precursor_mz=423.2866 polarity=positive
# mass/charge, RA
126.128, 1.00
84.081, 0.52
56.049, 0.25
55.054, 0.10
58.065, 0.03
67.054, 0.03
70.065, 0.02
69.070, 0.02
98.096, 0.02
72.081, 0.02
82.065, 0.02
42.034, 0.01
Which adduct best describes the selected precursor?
[M+H]+
Neutral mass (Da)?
422.2794
Formulas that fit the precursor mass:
C24H34N6O (-0.2 ppm), C21H43O6P (-1.0 ppm), C22H43ClO5 (-1.4 ppm), C29H36F2 (+1.9 ppm), C23H38N2O5 (+3.0 ppm); 23 CHNOPSFCl formulas within 5 ppm
State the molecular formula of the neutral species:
C24H34N6O
Precursor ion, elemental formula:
C24H35N6O+
In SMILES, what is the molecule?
CC(C)N1CCC(N2CCCN(c3cccc(C(=O)Nc4ccncc4)n3)CC2)CC1
Instrument:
Orbitrap ID-X
Collision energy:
NCE 60%
